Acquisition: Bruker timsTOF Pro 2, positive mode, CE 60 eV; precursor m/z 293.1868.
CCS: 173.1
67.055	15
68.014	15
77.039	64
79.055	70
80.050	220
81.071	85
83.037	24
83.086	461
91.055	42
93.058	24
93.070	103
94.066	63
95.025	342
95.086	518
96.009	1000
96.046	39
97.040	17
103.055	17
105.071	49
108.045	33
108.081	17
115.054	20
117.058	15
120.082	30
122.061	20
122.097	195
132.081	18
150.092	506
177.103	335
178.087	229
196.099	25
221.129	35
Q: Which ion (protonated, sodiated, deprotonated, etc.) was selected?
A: [M+H]+
Q: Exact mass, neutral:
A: 292.1787
Q: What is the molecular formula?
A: C16H24N2O3
Q: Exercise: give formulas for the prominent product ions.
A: 178.087 C10H12NO2+, 177.103 C10H13N2O+, 150.092 C9H12NO+, 122.097 C8H12N+, 96.009 C4H2NO2+, 95.025 C4H3N2O+, 83.086 C6H11+, 80.050 C5H6N+
Q: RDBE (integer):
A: 6
Q: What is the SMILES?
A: CC1CCOCCN1C(=O)c1coc(C2CCCCC2)n1
